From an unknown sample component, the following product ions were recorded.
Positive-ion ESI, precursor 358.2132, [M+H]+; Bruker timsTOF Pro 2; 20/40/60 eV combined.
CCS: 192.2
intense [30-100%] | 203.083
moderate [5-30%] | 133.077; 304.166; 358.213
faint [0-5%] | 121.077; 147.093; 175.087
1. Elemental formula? C20H27N3O3
2. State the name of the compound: 8-[3-(cyclopropylmethoxy)piperidine-1-carbonyl]-5-methyl-2,3,4,5-tetrahydro-1H-1,5-benzodiazepin-2-one
3. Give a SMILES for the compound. CN1CCC(=O)Nc2cc(C(=O)N3CCCC(OCC4CC4)C3)ccc21
